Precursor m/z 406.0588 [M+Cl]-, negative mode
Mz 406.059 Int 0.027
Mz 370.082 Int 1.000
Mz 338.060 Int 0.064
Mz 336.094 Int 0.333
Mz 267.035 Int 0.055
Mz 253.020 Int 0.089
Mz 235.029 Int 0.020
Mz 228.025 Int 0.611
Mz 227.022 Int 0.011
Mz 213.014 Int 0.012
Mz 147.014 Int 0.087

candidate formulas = C11H19FN3O8P (+0.1 ppm), C14H15F6N3S (+0.8 ppm), C21H13N3O4 (-3.3 ppm), C15H18ClF4NO3 (-4.7 ppm); 68 CHNOPSFCl formulas within 5 ppm
formula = C14H15F6N3S
fragments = 370.082 C14H14F6N3S-
smiles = FC(F)(F)c1cc(NC(=S)NCC2CCCN2)cc(C(F)(F)F)c1
instrument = Orbitrap ID-X
collision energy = stepped or merged NCE 15/20/60
